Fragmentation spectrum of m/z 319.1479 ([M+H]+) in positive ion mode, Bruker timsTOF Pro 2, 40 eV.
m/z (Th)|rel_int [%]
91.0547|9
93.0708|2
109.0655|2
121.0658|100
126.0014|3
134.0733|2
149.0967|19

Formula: C17H22N2O2S
Fragments: 149.0967 C10H13O+; 121.0658 C8H9O+; 91.0547 C7H7+
Smiles: c1cc(CC(C)N(CC)C(=O)c2csnc2C)ccc1OC
Name: N-ethyl-N-[1-(4-methoxyphenyl)propan-2-yl]-3-methyl-1,2-thiazole-4-carboxamide
